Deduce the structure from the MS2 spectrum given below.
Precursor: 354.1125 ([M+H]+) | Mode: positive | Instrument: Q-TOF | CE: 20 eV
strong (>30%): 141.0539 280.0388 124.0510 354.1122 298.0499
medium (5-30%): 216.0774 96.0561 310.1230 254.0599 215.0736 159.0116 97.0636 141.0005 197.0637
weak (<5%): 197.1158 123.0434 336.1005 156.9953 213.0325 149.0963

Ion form [M+H]+; neutral M computed as 354.1125 - 1.0073 = 353.1052.
Formula: C15H19N3O5S, +1.9 ppm, RDBE 8 (one of 93 candidates at 10 ppm).
Assigned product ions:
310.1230 C14H20N3O3S+, loss of carbon dioxide (CO2)
298.0499 C11H12N3O5S+, loss of C4H8
280.0388 C11H10N3O4S+, loss of C4H10O
124.0510 C5H6N3O+, loss of C10H14O4S
96.0561 C4H6N3+, loss of C11H14O5S
All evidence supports C15H19N3O5S with the connectivity CCC(C)Oc1cccc(S(=O)(=O)Nc2cnn(C)c2C(=O)O)c1.
